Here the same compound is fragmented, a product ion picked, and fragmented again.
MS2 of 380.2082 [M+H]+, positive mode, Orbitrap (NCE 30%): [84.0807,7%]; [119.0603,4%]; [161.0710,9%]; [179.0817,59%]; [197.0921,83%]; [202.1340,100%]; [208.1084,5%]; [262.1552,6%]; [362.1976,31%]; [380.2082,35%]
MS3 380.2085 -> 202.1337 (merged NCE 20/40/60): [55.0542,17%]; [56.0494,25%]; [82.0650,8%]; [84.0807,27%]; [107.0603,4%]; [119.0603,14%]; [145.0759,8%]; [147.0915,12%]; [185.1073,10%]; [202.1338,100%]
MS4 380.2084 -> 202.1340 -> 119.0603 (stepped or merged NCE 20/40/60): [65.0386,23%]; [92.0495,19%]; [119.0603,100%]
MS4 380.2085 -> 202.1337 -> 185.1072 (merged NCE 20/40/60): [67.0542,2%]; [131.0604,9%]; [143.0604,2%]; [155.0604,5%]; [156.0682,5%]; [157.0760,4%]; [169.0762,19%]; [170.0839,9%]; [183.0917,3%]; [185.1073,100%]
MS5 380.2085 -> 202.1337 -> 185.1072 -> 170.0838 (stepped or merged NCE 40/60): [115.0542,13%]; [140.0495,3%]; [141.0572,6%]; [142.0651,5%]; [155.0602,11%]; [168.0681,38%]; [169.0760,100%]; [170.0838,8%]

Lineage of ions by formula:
C21H26N5O2+ -(C9H10N2O2)-> C12H16N3+ -(C5H9N)-> C7H7N2+
C21H26N5O2+ -(C9H10N2O2)-> C12H16N3+ -(H3N)-> C12H13N2+ -(CH3)-> C11H10N2+
FORMULA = C21H25N5O2
SMILES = CC1Cc2c(C(=O)N3CCC(c4c[nH]c5ncccc45)CC3)n[nH]c2C(C)O1
